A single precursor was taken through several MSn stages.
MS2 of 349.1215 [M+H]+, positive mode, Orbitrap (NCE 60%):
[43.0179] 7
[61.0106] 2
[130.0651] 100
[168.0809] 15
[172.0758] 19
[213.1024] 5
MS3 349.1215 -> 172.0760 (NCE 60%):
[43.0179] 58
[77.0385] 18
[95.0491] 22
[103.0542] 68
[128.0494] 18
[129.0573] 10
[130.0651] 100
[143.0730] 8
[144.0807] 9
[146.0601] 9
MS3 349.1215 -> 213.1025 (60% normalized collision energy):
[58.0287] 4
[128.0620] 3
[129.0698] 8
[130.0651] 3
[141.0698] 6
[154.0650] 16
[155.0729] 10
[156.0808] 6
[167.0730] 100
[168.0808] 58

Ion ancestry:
C17H21N2O4S+ -(C6H11NO3S)-> C11H10NO+
C17H21N2O4S+ -(C4H8O3S)-> C13H13N2O+
FORMULA	C17H20N2O4S
SMILES	CSCCC(NC(=O)Cn1cc(C(C)=O)c2ccccc21)C(=O)O
NAME	EiM08-11071
